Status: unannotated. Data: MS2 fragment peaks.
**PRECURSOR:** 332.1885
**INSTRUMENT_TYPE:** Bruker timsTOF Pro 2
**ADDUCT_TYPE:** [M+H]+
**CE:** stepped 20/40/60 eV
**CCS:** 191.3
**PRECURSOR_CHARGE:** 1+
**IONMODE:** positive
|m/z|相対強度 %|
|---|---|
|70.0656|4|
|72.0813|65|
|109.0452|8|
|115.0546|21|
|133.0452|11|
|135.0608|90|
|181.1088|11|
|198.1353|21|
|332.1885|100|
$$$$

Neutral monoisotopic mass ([M+H]+): 332.1885 - 1.0073 = 331.1812 Da
We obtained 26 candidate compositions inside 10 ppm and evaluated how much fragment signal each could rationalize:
C17H22FN5O +1.2 ppm, 100%
C14H23F2N5O2 -2.3 ppm, 86%
C15H27FN3O2P -3.8 ppm, 73%
C14H26FN5OS -9.0 ppm, 86%
C17H27F2NOS +9.3 ppm, 73%
The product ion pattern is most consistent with C17H22FN5O (mass error +1.2 ppm, RDBE 9).
My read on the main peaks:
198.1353 C8H16N5O+, loss of C9H7F
181.1088 C8H13N4O+, loss of C9H10FN
135.0608 C9H8F+, loss of C8H15N5O
115.0546 C9H7+, loss of C8H16FN5O
72.0813 C4H10N+, loss of C13H13FN4O
Matched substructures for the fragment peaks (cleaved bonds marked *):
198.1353 *NC(=O)Nc1cnn(CCN(C)C)c1
181.1088 *C(=O)Nc1cnn(CCN(C)C)c1
135.0608 *C1CCc2cc(F)ccc21
115.0546 *c1ccc2c(c1)CCC2*
The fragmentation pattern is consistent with CN(C)CCn1cc(NC(=O)NC2CCc3cc(F)ccc32)cn1, formula C17H22FN5O.
